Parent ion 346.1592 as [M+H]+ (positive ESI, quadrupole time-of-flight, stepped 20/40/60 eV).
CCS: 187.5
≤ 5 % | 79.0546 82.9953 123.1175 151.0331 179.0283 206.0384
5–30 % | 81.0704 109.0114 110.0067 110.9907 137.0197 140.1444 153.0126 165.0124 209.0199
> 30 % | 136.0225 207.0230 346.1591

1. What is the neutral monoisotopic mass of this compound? 345.1511
2. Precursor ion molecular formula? C18H24N3O2S+
3. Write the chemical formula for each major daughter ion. 179.0283 C8H7N2OS+, 165.0124 C7H5N2OS+, 153.0126 C6H5N2OS+, 140.1444 C9H18N+, 81.0704 C6H9+
4. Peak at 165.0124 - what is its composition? C7H5N2OS+
5. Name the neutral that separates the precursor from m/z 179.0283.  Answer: C10H17NO
6. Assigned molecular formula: C18H23N3O2S
7. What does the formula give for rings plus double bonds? 9
8. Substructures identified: amide; piperidine; thiophene
9. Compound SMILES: c1(CCC(=O)N2CCCC3CCCCC32)nnc(-c2ccsc2)o1
